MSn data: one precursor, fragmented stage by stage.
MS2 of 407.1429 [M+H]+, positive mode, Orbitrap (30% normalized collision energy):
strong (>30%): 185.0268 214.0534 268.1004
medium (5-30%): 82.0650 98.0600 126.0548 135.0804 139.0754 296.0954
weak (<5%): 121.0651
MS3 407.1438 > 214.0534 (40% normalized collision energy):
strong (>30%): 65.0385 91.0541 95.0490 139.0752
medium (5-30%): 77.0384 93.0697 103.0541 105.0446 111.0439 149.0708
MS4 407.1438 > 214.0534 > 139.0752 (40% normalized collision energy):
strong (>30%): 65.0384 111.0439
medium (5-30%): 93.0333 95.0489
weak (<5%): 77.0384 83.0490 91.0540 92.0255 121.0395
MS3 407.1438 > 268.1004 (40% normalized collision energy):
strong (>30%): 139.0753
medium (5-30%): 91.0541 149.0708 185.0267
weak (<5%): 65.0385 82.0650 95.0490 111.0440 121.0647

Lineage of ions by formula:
C20H24FN2O4S+ -(C11H12FNO)-> C9H12NO3S+
C20H24FN2O4S+ -(C7H6FNO)-> C13H18NO3S+
formula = C20H23FN2O4S
smiles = CCOc1cccc(S(=O)(=O)N2CCC(C(=O)Nc3ccc(F)cc3)CC2)c1
